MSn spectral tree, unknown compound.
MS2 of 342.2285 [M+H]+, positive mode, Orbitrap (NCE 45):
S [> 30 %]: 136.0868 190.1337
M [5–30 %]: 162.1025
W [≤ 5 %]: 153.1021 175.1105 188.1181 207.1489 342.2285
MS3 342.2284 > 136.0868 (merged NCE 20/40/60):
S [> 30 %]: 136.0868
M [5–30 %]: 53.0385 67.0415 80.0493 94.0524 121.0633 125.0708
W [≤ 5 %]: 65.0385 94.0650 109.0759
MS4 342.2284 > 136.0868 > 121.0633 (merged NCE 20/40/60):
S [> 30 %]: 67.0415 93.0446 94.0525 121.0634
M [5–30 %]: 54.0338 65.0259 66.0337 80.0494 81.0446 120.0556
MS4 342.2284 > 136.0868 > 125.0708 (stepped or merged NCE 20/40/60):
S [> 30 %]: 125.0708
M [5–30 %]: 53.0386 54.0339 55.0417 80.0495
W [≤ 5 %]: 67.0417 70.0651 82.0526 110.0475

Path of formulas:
C19H28N5O+ -(C12H18N2O)-> C7H10N3+ -(CH3)-> C6H7N3+
formula: C19H27N5O
smiles: CCc1cnc(N2CCC(COc3ccc(C(C)(C)C)nn3)C2)nc1
name: 2-(3-{[(6-tert-butylpyridazin-3-yl)oxy]methyl}pyrrolidin-1-yl)-5-ethylpyrimidine
